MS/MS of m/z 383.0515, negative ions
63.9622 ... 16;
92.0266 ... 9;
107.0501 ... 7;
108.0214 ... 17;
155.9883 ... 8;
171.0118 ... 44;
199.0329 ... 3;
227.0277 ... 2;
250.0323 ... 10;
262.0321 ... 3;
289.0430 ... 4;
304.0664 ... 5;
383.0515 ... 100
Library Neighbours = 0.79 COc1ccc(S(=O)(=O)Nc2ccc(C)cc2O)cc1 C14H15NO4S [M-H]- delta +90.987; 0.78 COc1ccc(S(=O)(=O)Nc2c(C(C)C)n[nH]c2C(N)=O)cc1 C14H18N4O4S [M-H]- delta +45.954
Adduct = [M-H]-
Candidate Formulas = C12H21N2O6PS2 (+2.4 ppm), C19H16N2O3S2 (-3.8 ppm), C22H12N2O3S (+5.0 ppm); 103 CHNOPSFCl formulas within 5 ppm
Formula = C19H16N2O3S2
Fragments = 171.0118 C7H7O3S-; 155.9883 C6H4O3S-; 107.0501 C7H7O-; 92.0266 C6H4O-; 63.9622 O2S-
Smiles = COc1ccc(S(=O)(=O)Nc2cc(-c3csc(C#N)c3)ccc2C)cc1
Instrument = Orbitrap ID-X, MSn scans merged into one pseudo-MS2
Collision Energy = stepped or merged NCE 20/40/45/60
